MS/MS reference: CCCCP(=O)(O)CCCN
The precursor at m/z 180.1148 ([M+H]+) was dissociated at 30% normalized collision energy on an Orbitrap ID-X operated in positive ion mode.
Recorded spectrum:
m/z;norm. int.;Ion
57.0698;0.068;C4H9+
64.9785;0.035;H2O2P+
121.0412;0.373;C4H10O2P+
163.0883;1.000;C7H16O2P+
180.1150;0.021;C7H19NO2P+
